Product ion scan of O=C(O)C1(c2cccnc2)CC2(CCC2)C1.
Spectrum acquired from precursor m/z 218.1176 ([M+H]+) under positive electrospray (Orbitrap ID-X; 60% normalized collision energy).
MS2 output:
m/z 80.0491;0.026 C5H6N+|94.0649;0.050 C6H8N+|96.0441;0.021|104.0492;0.175 C7H6N+|105.0571;0.025 C7H7N+|106.0649;0.101 C7H8N+|120.0442;0.052 C7H6NO+|122.0599;0.060 C7H8NO+|130.0651;0.029 C9H8N+|132.0442;0.032 C8H6NO+|144.0807;0.047 C10H10N+|150.0549;1.000 C8H8NO2+
